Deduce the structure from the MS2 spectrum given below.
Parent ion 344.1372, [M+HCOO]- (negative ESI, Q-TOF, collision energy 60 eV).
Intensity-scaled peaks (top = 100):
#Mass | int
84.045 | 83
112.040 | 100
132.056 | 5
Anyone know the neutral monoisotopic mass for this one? 299.1382. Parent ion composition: C16H18N5O4-. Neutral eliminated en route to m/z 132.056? C9H12N2O4. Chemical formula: C15H17N5O2. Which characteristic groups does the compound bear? amide; lactam; nitrile; pyridine. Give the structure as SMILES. c1(N2CC(N3CC(C(=O)NC)CC3=O)C2)cccc(C#N)n1.
